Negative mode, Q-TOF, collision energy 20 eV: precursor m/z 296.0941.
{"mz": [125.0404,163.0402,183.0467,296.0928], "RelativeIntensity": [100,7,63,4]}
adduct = [M-H]-
formula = C14H16FNO5
groups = carboxylic acid; amide; benzene ring; morpholine; aryl fluoride
smiles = Cc1ccc(F)c(OCC(=O)N2CCOCC2C(=O)O)c1
